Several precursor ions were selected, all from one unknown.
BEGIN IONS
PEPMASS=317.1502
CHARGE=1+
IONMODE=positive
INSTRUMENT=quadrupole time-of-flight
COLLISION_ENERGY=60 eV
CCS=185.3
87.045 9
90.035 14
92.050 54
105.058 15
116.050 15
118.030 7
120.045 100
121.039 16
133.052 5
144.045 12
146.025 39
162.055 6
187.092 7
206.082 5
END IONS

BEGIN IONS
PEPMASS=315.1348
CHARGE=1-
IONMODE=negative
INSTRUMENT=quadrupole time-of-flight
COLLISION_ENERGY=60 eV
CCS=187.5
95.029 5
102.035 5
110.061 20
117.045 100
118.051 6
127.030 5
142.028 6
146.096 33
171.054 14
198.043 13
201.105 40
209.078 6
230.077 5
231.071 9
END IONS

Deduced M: 316.1429 from 317.1502 as [M+H]+, 316.1421 from 315.1348 as [M-H]-.
Question: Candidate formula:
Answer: C17H20N2O4
Question: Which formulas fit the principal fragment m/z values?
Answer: from the [M+H]+ precursor, 146.025 C8H4NO2+; 120.045 C7H6NO+; 116.050 C8H6N+; 105.058 C7H7N+; 92.050 C6H6N+
Question: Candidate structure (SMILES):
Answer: c1cc(-c2ncc(C(C)C)o2)ccc1NC(=O)C1COCCO1
